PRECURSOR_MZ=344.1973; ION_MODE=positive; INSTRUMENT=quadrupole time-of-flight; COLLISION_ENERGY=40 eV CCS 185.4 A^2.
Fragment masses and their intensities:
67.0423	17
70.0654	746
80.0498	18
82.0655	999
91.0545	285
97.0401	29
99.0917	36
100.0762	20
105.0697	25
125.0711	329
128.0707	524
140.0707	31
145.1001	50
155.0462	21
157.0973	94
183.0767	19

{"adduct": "[M+H]+", "formula": "C19H25N3O3", "smiles": "O=C1COC2(CCN(C(=O)NCC3CC(c4ccccc4)C3)CC2)N1"}
